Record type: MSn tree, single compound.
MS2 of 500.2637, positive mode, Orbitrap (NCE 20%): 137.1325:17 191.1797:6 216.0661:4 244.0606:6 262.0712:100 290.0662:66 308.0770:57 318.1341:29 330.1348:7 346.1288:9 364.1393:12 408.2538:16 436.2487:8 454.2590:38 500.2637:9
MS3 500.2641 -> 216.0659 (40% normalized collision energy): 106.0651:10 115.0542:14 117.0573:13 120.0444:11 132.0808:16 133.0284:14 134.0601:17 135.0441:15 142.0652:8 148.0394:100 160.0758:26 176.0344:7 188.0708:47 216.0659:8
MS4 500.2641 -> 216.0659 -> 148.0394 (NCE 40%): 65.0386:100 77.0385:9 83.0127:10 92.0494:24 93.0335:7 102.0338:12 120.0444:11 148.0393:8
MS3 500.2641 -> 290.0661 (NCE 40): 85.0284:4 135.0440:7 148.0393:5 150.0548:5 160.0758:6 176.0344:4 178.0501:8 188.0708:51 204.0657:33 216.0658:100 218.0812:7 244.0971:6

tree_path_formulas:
C28H38NO7+ -(C16H28O4)-> C12H10NO3+ -(C4H4O)-> C8H6NO2+
C28H38NO7+ -(C14H26O)-> C14H12NO6+
ADDUCT: [M+H]+
FORMULA: C28H37NO7
CLASS: Organic acids and derivatives > Carboxylic acids and derivatives > Amino acids, peptides, and analogues
SMILES: CC(C)=CCCC(C)=CCCC(C)=CCc1c(O)cc2c(c1O)CN(C(CCC(=O)O)C(=O)O)C2=O
